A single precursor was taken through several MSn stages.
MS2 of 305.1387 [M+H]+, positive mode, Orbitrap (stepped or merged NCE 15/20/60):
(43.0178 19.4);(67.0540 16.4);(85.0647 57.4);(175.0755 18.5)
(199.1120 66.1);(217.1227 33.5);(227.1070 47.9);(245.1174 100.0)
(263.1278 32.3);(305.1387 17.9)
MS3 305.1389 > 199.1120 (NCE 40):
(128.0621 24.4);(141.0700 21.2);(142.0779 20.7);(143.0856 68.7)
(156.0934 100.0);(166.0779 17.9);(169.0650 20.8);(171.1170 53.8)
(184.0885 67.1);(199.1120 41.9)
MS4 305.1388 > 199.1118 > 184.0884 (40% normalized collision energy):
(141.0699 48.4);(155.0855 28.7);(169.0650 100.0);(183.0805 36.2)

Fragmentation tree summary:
C17H21O5+ -(C3H6O4)-> C14H15O+ -(CH3)-> C13H12O+
Q: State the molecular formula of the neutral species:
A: C17H20O5
Q: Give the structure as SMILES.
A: CC(=O)OC1c2c(C)coc2C(=O)C23OC2CCC(C)C13C
Q: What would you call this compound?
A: 1,10-Epoxydecompositin
